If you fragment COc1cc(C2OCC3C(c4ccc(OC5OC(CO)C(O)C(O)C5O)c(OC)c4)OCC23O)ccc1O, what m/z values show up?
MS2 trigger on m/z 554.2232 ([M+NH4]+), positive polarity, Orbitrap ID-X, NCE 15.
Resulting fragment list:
strong (>30%): 163.075 [C10H11O2+]
medium (5-30%): 131.049 [C9H7O+] 203.071 [C12H11O3+]
weak (<5%): 153.055 [C8H9O3+] 180.087 221.082 [C12H13O4+] 233.082 [C13H13O4+] 357.135 [C20H21O6+]
